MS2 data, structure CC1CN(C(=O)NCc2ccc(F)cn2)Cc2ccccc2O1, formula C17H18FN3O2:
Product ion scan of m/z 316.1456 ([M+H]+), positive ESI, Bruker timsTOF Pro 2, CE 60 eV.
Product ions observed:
110.040[100] C6H5FN+
107.049[32] C7H7O+
77.039[26] C6H5+
83.029[20]
79.054[14] C6H7+
90.034[8] C6H4N+
91.054[7] C7H7+
119.086[5] C9H11+
CCS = 170.1
